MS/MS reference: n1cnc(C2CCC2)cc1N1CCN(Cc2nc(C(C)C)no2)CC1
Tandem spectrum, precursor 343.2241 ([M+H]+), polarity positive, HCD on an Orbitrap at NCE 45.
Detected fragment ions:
m/z                     relative abundance [%]  label
203.1291                100                     C11H15N4+
148.0868                77                      C8H10N3+
231.1605                64                      C13H19N4+
176.1182                56                      C10H14N3+
174.1026                50                      C10H12N3+
202.1338                39                      C12H16N3+
273.1460                32                      C13H17N6O+
301.1774                19                      C15H21N6O+
82.0649                 18                      C5H8N+
343.2238                16                      C18H27N6O+
315.1928                16                      C16H23N6O+
150.1025                8                       C8H12N3+
122.0712                6                       C6H8N3+
91.0540                 4
172.0869                2                       C10H10N3+
146.0713                2                       C8H8N3+
